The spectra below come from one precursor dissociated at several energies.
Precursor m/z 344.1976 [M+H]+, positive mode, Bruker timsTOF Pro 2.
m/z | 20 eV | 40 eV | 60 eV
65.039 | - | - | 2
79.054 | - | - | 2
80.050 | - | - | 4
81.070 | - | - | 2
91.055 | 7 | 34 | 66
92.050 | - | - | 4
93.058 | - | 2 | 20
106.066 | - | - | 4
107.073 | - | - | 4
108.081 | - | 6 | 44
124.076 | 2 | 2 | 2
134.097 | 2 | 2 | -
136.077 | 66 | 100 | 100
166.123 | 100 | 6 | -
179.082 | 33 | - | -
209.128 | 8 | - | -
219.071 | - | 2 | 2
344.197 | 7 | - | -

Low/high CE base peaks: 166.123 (C10H16NO+) / 136.077 (C8H10NO+).
1. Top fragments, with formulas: 179.082 C9H11N2O2+, 166.123 C10H16NO+, 136.077 C8H10NO+, 108.081 C7H10N+, 93.058 C6H7N+, 91.055 C7H7+
2. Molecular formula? C19H25N3O3
3. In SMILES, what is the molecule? COCCN(Cc1ccccc1)C(=O)NCc1c(C)cc(C)[nH]c1=O
4. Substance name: 3-benzyl-1-[(4,6-dimethyl-2-oxo-1,2-dihydropyridin-3-yl)methyl]-3-(2-methoxyethyl)urea
